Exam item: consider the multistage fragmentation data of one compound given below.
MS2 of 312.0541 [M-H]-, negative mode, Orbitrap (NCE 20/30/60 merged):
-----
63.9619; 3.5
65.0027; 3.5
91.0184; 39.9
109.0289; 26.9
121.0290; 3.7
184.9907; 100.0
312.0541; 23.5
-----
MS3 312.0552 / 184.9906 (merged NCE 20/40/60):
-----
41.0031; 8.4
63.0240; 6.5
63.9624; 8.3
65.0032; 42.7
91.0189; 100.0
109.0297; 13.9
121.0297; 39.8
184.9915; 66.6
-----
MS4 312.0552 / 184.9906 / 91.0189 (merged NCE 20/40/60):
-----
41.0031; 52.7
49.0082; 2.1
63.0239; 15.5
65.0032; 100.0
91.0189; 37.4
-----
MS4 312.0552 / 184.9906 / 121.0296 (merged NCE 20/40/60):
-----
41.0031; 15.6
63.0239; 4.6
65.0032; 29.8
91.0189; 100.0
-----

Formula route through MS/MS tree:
C13H14NO6S-, minus C6H9NO2 gives C7H5O4S-, minus CH2O3S gives C6H3O-
C13H14NO6S-, minus C6H9NO2 gives C7H5O4S-, minus O2S gives C7H5O2-
1. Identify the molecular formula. C13H15NO6S
2. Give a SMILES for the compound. C1CC(C)N(S(=O)(=O)c2ccc3c(c2)OCO3)C1C(=O)O
